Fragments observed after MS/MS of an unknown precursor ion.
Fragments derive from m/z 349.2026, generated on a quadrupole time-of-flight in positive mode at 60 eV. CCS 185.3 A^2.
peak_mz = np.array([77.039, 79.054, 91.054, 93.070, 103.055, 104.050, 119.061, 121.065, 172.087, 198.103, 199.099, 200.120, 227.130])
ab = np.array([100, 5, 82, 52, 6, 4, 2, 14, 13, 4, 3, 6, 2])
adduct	[M+H]+
formula	C21H24N4O
smiles	OCc1ccc(CN2CCCC(c3n[nH]c(-c4ccccc4)n3)C2)cc1
